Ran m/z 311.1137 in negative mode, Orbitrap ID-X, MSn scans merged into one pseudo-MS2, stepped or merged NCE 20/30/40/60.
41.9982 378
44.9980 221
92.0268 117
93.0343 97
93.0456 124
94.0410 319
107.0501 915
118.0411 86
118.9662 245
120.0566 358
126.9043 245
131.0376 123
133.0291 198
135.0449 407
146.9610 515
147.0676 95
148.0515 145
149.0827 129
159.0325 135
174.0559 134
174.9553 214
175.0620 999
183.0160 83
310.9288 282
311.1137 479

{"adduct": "[M-H]-", "neutral_mass": "312.1222", "formula": "C16H16N4O3", "groups": "amide, benzene ring, pyrimidine", "smiles": "O=C(Cc1ccc2c(c1)OCO2)N1CC(Nc2ccncn2)C1"}
